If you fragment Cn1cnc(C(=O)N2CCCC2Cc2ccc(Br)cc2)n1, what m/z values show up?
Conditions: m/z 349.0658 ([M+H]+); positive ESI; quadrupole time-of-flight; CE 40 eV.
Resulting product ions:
STRONG [30-100%] | 110.0355,168.9654
MEDIUM [5-30%] | 127.0618,129.0705,139.0623,144.0938
WEAK [0-5%] | 83.0248,116.0627
